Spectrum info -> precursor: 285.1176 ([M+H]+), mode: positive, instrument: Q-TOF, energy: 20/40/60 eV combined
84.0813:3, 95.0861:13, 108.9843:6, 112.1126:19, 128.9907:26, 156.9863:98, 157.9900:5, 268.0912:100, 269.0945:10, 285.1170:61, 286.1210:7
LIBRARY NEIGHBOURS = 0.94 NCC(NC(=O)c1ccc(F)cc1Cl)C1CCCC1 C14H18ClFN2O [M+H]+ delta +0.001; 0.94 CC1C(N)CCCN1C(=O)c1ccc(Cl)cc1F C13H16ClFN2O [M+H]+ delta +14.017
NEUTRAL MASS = 284.1092
CANDIDATE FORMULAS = C14H18ClFN2O (+4.1 ppm), C13H18FN2O2P (+4.7 ppm), C11H22ClFN2OS (-7.8 ppm); 27 CHNOPSFCl formulas within 10 ppm
FORMULA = C14H18ClFN2O
NEUTRAL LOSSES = H3N (ammonia) to 268.0912
NAME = 1-[1-(4-chloro-2-fluorobenzoyl)piperidin-2-yl]ethan-1-amine
SMILES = CC(N)C1CCCCN1C(=O)c1ccc(Cl)cc1F
